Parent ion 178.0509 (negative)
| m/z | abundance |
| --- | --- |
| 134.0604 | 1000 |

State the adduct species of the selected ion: [M-H]-
Neutral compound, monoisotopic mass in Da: 179.0582
What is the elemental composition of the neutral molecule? C9H9NO3
Best-matching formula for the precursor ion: C9H8NO3-
What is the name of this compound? 3-(methylcarbamoyl)benzoic Acid
Predicted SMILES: CNC(=O)c1cccc(C(=O)O)c1
Which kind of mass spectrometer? Orbitrap ID-X
CE: NCE 30
